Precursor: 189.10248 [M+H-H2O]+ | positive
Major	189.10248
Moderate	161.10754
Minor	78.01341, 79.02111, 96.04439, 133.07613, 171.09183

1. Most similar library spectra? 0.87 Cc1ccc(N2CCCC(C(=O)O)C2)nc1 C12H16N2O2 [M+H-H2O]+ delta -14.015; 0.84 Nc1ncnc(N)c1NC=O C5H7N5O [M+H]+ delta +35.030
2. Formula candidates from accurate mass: C11H14N2O2 (+1.2 ppm), C8H15FN2O3 (-4.4 ppm)
3. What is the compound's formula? C11H14N2O2
4. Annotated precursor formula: C11H13N2O+
5. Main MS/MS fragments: 171.09183 C11H11N2+; 161.10754 C10H13N2+; 96.04439 C5H6NO+
6. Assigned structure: O=C(O)C1CCCN(c2ccccn2)C1
7. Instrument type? Orbitrap ID-X
8. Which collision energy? 20% (normalized)
